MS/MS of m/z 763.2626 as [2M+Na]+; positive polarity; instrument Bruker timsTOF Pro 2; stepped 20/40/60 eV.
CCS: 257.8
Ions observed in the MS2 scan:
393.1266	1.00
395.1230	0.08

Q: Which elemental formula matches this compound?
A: C17H23FN2O4S
